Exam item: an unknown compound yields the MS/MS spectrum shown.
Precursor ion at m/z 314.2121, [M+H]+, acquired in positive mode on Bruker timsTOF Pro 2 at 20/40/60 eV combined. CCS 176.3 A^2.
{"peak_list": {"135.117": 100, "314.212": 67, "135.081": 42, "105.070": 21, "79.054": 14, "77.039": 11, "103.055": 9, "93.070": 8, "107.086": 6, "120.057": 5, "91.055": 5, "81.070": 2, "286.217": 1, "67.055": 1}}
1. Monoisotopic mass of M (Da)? 313.2042
2. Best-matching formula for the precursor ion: C20H28NO2+
3. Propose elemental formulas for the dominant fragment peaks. 135.117 C10H15+; 135.081 C9H11O+; 105.070 C8H9+
4. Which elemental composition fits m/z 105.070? C8H9+
5. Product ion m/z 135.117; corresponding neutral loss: C10H13NO2
6. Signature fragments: 91.055 = benzyl/tropylium; 77.039 = phenyl
7. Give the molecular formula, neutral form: C20H27NO2
8. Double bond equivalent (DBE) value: 8
9. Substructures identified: amide; methoxy; benzene ring
10. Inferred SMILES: COc1ccc(CCNC(=O)C23CC4CC(CC(C4)C2)C3)cc1
11. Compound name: N-[2-(4-methoxyphenyl)ethyl]adamantane-1-carboxamide
